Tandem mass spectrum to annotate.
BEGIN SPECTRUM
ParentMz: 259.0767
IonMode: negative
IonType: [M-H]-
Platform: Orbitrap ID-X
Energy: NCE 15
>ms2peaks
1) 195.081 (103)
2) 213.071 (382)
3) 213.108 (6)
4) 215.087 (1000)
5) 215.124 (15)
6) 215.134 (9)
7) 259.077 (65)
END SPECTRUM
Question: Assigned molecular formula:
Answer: C15H13FO3
Question: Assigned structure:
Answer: CC(O)(C(=O)O)c1ccc(-c2ccccc2)c(F)c1
